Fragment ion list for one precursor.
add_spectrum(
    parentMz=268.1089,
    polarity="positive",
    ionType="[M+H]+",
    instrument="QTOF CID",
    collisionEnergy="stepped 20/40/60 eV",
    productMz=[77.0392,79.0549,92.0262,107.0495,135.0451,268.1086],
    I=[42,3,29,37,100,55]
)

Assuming [M+H]+, subtracting the adduct gives 268.1089 - 1.0073 = 267.1016 Da for the neutral.
Of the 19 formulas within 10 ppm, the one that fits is C15H13N3O2 (+3.2 ppm, RDBE 11).
So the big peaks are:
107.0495 C7H7O+, loss of C8H7N3O
77.0392 C6H5+, loss of C9H9N3O2; phenyl
Structural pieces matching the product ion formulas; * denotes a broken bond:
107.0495 *c1cccc(OC)c1
77.0392 *c1cccc(*)c1
Output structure COc1cccc(-c2nc(-c3ncccc3C)no2)c1, formula C15H13N3O2.
